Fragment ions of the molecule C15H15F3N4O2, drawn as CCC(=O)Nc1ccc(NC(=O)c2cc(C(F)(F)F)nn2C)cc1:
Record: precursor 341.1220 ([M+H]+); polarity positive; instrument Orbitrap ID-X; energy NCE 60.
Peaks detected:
MEDIUM, 5–30 %: 57.0333,65.0383,80.0491,81.0695,91.0539,98.0961,108.0677,135.0549,135.1165,149.0517,155.0247,163.0298,173.0707,177.0268
LARGE, > 30 %: 107.0600,131.0411
